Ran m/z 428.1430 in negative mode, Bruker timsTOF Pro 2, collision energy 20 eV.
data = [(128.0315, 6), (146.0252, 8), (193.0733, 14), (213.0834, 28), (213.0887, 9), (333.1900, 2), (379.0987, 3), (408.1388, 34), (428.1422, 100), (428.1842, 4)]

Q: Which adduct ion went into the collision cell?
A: [M-H]-
Q: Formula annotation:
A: C22H21F2N3O4
Q: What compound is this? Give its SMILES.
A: CCN(CC(=O)Nc1c(F)cccc1F)C(=O)CCCN1C(=O)c2ccccc2C1=O
Q: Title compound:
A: N-{[(2,6-difluorophenyl)carbamoyl]methyl}-4-(1,3-dioxo-2,3-dihydro-1H-isoindol-2-yl)-N-ethylbutanamide
